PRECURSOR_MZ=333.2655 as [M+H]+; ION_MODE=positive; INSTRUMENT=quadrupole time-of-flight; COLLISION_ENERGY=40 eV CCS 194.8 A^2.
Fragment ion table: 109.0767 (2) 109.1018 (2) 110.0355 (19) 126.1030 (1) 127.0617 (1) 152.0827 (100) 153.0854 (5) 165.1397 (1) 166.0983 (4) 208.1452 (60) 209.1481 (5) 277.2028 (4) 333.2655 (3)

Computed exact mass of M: 332.2576
Formula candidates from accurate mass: C19H32N4O (+1.8 ppm), C18H36O5 (+5.9 ppm), C19H37FOS (+10.0 ppm); 9 CHNOPSFCl formulas within 10 ppm
Top-ranked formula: C19H32N4O
Label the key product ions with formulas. 208.1452 C11H18N3O+; 166.0983 C8H12N3O+; 152.0827 C7H10N3O+
Connectivity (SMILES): O=C(NCC1CCCC12CC2)Nc1cnn(CC(C)C)c1C(C)C
